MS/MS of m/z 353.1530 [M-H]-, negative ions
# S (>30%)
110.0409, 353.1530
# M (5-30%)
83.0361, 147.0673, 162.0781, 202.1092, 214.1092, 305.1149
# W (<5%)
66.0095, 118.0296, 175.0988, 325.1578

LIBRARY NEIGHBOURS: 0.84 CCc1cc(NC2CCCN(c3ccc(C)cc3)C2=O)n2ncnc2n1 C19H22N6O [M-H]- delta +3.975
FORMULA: C18H19FN6O
PRECURSOR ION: C18H18FN6O-
FRAGMENTS: 202.1092 C10H12N5-; 162.0781 C7H8N5-; 110.0409 C6H5FN-
SMILES: CCc1cc(NC2CCCN(c3ccccc3F)C2=O)n2ncnc2n1
NAME: 3-({5-ethyl-[1,2,4]triazolo[1,5-a]pyrimidin-7-yl}amino)-1-(2-fluorophenyl)piperidin-2-one
INSTRUMENT: Orbitrap ID-X
COLLISION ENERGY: NCE 20/45/60 merged
